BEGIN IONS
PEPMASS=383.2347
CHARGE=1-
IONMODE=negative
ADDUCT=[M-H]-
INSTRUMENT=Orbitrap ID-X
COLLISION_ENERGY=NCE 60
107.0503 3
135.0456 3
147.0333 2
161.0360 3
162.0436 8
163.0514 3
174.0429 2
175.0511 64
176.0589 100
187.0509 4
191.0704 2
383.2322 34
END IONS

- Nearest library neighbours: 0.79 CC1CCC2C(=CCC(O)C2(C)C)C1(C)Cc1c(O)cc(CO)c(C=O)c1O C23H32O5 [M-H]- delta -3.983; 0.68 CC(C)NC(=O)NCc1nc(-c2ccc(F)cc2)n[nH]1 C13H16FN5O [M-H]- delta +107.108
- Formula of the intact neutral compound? C23H32N2O3
- Identify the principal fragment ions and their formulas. 176.0589 C9H8N2O2-, 175.0511 C9H7N2O2-, 162.0436 C8H6N2O2-
- What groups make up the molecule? phenol, alcohol, benzene ring
- Annotation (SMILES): CC1CCC2C(C)(C)C(O)CCC2(C)C12Cc1c(O)cc3c(c1O2)C(N)=NC3
